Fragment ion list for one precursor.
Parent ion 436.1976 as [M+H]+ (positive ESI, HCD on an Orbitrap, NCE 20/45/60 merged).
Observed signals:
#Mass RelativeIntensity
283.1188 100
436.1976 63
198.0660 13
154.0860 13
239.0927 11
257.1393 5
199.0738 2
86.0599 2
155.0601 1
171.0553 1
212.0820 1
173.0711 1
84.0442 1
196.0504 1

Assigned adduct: [M+H]+. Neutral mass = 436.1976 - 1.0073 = 435.1903 Da.
A 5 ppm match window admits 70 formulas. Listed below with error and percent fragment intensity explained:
C23H25N5O4 -0.8 ppm, 100%
C13H29ClF3N9S -0.9 ppm, 97%
C18H26ClN9O2 +1.2 ppm, 100%
C17H26N9O3P +1.6 ppm, 100%
Candidate C23H25N5O4 preferred (-0.8 ppm, RDBE 14); candidates such as C18H26ClN9O2 achieve the same coverage only with more heteroatom kinds.
Given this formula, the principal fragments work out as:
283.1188 C15H15N4O2+, loss of C8H11NO2
257.1393 C14H17N4O+, loss of C9H9NO3
239.0927 C13H11N4O+, loss of C10H15NO3
198.0660 C11H8N3O+, loss of C12H18N2O3
154.0860 C8H12NO2+, loss of C15H14N4O2
Substructures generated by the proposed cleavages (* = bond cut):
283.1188 *C(=O)Nc1cccc(-c2ccc(N3CCOCC3)nn2)c1
257.1393 *Nc1cccc(-c2ccc(N3CCOCC3)nn2)c1
198.0660 *C(=O)Nc1cccc(-c2ccc(*)nn2)c1
154.0860 *Nc1cc(OC)cc(OC)c1
Confirmed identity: 3-(3,5-DIMETHOXYPHENYL)-1-{3-[6-(MORPHOLIN-4-YL)PYRIDAZIN-3-YL]PHENYL}UREA, C23H25N5O4, COc1cc(NC(=O)Nc2cccc(-c3ccc(N4CCOCC4)nn3)c2)cc(OC)c1
